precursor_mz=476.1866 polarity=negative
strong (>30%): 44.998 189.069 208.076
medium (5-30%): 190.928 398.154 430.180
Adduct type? [M+HCOO]-
Candidate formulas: C21H27FN5O2P (-0.6 ppm), C22H29N3O4S (+1.2 ppm), C19H28ClF2N5O2 (-3.6 ppm), C12H27F6N7OS (-4.2 ppm), C23H30FN3S2 (+4.4 ppm); 68 CHNOPSFCl formulas within 5 ppm
Formula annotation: C22H29N3O4S
Major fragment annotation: 430.180 C22H28N3O4S-, 398.154 C21H24N3O3S-, 208.076 C6H14N3O3S-
Neutral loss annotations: CH2O2 (formic acid from the adduct) to 430.180
What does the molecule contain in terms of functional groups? methoxy; sulfonamide; urea; benzene ring; piperidine
Structural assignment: COC1(CNC(=O)NC(c2ccccc2)c2ccccc2)CCN(S(C)(=O)=O)CC1
Which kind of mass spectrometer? Orbitrap ID-X
Collision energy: 30% (normalized)
